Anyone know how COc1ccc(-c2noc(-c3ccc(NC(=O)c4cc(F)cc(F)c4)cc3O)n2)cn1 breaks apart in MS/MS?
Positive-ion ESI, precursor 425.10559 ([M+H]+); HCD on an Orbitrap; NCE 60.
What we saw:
strong (>30%): 135.05504 137.02309 141.01425 151.04993
medium (5-30%): 81.03297 121.03912 131.03023 136.02655 150.06641
